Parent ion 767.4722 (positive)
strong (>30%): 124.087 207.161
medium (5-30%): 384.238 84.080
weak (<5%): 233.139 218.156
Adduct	[2M+H]+
Formula	C21H29N5O2
Fragments	384.238 C21H30N5O2+, 233.139 C12H17N4O+, 207.161 C11H19N4+, 124.087 C6H10N3+, 84.080 C5H10N+
Rdbe	10
Groups	urea; benzene ring; piperidine
Smiles	CCOc1cccc(CNC(=O)N2CCCCC2c2nnc3n2CCCC3)c1
Instrument	Bruker timsTOF Pro 2
Collision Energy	60 eV
Ccs	269.3
